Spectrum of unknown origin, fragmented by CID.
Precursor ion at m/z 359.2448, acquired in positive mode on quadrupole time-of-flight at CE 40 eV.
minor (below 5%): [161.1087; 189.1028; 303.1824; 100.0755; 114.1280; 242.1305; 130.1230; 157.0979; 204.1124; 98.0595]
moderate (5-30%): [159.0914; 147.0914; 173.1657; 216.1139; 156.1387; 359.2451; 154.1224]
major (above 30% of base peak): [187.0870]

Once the [M+H]+ adduct is accounted for, M = 359.2448 - 1.0073 = 358.2375 Da.
The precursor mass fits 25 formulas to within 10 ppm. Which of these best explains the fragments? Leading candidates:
C20H30N4O2 +1.8 ppm, 100%
C10H28F2N10O2 +2.9 ppm, 89%
C15H28F2N8 -8.3 ppm, 85%
C16H26N10 +9.3 ppm, 92%
The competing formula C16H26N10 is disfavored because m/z 173.1657, explained by C20H30N4O2 as C9H21N2O+, is not a subformula ion of it.
Given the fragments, C20H30N4O2 is the most plausible formula (+1.8 ppm; RDBE 8).
My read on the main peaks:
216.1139 C12H14N3O+, loss of C8H17NO
189.1028 C11H13N2O+, loss of C9H18N2O
187.0870 C11H11N2O+, loss of C9H20N2O
173.1657 C9H21N2O+, loss of C11H10N2O
161.1087 C10H13N2+, loss of C10H18N2O2
159.0914 C10H11N2+, loss of C10H20N2O2
156.1387 C9H18NO+, loss of C11H13N3O
154.1224 C9H16NO+, loss of C11H15N3O
147.0914 C9H11N2+, loss of C11H20N2O2
It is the C20H30N4O2 compound drawn as Cc1cc2ncn(CC(=O)NCC3CN(CC(C)C)CCO3)c2cc1C.
